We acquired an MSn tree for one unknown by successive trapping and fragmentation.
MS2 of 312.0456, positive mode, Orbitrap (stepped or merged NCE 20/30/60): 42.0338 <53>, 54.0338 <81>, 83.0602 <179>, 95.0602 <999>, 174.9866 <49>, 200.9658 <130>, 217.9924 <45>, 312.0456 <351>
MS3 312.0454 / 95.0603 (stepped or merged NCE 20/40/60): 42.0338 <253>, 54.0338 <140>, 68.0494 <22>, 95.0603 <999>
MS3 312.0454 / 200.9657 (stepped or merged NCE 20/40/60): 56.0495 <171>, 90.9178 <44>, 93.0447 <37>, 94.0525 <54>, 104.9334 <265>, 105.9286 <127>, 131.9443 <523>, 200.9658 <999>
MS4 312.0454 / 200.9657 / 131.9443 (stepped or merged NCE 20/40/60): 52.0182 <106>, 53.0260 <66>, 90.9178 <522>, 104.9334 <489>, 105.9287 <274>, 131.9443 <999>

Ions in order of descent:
C11H15BrN5O+, minus C6H8BrN3O gives C5H7N2+
C11H15BrN5O+, minus C5H9N3 gives C6H6BrN2O+
adduct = [M+H]+
formula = C11H14BrN5O
smiles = Cc1nn(C)c(C(=O)NCc2cnn(C)c2)c1Br
